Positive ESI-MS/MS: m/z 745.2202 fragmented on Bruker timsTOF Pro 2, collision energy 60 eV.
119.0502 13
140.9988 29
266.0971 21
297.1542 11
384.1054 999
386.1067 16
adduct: [2M+Na]+
formula: C19H20FNO3S
smiles: Cc1ccc(C(=O)N(Cc2ccccc2F)C2CCS(=O)(=O)C2)cc1
